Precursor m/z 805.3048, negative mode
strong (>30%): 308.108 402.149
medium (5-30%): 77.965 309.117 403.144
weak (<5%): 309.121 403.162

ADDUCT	[2M-H]-
FORMULA	C20H25N3O4S
FRAGMENTS	402.149 C20H24N3O4S-, 308.108 C14H18N3O3S-, 77.965 NO2S-
SMILES	NS(=O)(=O)N1CCC(C(=O)NCc2ccccc2COc2ccccc2)CC1
INSTRUMENT	Bruker timsTOF Pro 2
COLLISION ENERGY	40 eV
CCS	274.8
